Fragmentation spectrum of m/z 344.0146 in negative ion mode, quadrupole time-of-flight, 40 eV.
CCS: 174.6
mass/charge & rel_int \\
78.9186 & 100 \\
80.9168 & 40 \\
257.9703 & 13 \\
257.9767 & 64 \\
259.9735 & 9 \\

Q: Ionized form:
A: [M-H]-
Q: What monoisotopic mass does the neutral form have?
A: 345.0212
Q: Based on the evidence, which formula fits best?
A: C13H16BrNO5
Q: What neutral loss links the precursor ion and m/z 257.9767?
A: C4H6O2
Q: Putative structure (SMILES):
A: COc1cc(C(=O)NCC(C)C(=O)O)cc(OC)c1Br
